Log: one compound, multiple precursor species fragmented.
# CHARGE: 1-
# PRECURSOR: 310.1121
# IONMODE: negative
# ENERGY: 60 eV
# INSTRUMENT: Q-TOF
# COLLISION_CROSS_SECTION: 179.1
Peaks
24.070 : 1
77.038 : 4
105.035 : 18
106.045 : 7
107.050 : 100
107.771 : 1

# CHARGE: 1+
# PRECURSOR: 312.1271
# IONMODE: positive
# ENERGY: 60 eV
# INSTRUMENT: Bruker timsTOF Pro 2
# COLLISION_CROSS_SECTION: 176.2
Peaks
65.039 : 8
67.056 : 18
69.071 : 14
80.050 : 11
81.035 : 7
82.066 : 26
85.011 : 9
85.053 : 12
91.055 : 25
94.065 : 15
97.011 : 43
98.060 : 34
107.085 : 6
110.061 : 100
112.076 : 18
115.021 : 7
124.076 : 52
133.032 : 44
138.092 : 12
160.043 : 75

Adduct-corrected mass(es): 311.1194 from 310.1121 as [M-H]-, 311.1198 from 312.1271 as [M+H]+.
1. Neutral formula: C15H21NO4S
2. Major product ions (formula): from the [M+H]+ precursor, 160.043 C6H10NO2S+; 133.032 C5H9O2S+; 124.076 C7H10NO+; 110.061 C6H8NO+; 98.060 C5H8NO+
3. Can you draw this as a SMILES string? Cc1ccc(OCCNC(=O)CC2CCS(=O)(=O)C2)cc1
